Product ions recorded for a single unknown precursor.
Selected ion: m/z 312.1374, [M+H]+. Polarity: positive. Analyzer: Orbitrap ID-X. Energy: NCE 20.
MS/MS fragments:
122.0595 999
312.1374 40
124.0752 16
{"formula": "C14H21N3O3S", "smiles": "COc1ccc(CN2CCN(S(=O)(=O)C3CC3)CC2)cn1", "name": "1-(CYCLOPROPANESULFONYL)-4-[(6-METHOXYPYRIDIN-3-YL)METHYL]PIPERAZINE"}
